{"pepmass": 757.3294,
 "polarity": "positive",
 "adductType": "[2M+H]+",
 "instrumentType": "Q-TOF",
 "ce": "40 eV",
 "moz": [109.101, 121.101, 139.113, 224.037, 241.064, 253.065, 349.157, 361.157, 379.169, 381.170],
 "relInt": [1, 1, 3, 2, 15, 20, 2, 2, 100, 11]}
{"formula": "C19H26N2O4S", "fragments": "241.064 C10H13N2O3S+", "smiles": "N1(S(=O)(=O)c2ccc3c(c2)N(C(C)=O)CC3)CCC2(CCOCC2)C1C", "name": "1-[6-({1-methyl-8-oxa-2-azaspiro[4.5]decan-2-yl}sulfonyl)-2,3-dihydro-1H-indol-1-yl]ethan-1-one"}
